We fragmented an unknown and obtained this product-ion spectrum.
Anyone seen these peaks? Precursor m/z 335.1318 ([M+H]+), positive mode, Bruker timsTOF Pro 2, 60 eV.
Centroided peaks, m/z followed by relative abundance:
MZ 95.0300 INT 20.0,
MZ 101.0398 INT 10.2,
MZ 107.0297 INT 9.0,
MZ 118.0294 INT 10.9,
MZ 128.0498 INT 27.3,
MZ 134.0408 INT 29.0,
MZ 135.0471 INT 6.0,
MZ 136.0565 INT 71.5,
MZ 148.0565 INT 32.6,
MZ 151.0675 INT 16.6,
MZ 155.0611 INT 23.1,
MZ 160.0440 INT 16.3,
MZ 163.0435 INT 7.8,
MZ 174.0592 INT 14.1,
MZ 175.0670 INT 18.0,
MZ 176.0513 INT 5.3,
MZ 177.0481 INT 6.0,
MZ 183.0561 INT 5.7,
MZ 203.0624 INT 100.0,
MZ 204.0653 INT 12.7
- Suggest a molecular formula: C16H16F2N4O2
- Proposed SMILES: Cc1c(C(=O)N2CC(F)CC2C(N)=O)cnn1-c1ccccc1F
